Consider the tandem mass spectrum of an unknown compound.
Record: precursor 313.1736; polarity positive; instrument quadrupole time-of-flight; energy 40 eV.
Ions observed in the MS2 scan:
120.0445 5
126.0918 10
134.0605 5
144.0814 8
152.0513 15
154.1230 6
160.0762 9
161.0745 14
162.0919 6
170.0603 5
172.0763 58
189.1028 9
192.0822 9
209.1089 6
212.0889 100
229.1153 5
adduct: [M+H]+
formula: C16H22F2N2O2
smiles: CC(C)CC(=O)NC1CCN(c2ccccc2OC(F)F)C1
